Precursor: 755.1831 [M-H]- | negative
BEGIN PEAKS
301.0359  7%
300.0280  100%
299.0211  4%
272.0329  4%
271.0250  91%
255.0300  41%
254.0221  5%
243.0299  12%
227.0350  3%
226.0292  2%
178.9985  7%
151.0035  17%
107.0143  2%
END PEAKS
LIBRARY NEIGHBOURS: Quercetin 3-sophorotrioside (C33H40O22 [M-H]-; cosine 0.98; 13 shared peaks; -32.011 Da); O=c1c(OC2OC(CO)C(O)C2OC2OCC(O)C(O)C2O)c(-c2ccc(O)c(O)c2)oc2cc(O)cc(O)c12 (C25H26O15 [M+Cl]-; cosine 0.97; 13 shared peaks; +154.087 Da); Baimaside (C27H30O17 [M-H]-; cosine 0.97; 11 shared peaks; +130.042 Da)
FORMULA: C36H36O18
FRAGMENTS: 300.0280 C15H8O7-; 271.0250 C14H7O6-; 255.0300 C14H7O5-
GROUPS: ester, phenol, alcohol, glycoside, benzene ring
NAME: Quercetin 3-O-[2''-O-(6'''-O-p-coumaroyl)-b-D-glucopyranosyl]-a-L-rhamnopyranoside
SMILES: O=c1c(OC2OC(C)C(O)C(O)C2OC2OC(COC(=O)C=Cc3ccc(O)cc3)C(O)C(O)C2O)c(-c2ccc(O)c(O)c2)oc2cc(O)cc(O)c12
REPORTED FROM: Ginkgo biloba
INSTRUMENT: Orbitrap ID-X
COLLISION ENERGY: NCE 60%
